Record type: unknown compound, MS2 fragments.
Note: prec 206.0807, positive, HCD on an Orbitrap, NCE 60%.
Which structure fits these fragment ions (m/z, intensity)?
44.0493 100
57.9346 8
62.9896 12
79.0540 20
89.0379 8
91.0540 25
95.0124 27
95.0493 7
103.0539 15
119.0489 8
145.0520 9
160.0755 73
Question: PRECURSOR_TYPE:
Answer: [M+H-H2O]+
Question: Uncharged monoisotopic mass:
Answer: 223.0845
Question: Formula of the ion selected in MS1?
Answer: C11H12NO3+
Question: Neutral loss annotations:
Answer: CH2O2 (formic acid (or H2O + CO)) to 160.0755
Question: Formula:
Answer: C11H13NO4
Question: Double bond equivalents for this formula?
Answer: 6
Question: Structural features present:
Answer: carboxylic acid, amide, piperidine, furan
Question: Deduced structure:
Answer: O=C(O)C1CCN(C(=O)c2ccco2)CC1
